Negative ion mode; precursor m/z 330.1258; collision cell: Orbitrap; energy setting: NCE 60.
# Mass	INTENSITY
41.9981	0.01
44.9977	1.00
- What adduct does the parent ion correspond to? [M+HCOO]-
- Formula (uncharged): C16H16FN3O
- Parent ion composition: C17H17FN3O3-
- What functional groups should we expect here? amide, benzene ring, pyrimidine, aryl fluoride
- In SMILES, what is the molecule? Cc1cc(CNC(=O)C2CC2c2ccc(F)cc2)ncn1
